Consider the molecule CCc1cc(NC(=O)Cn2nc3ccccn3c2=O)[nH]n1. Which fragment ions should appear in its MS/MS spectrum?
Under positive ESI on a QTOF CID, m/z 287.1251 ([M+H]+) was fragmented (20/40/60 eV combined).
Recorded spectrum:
78.0343;64  92.0375;9  95.0611;30  105.0449;10  112.0880;22  122.0720;38  124.0875;13  138.0669;24  148.0511;100  150.0671;9  193.0726;50  287.1258;26
Ion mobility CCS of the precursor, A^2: 168.3
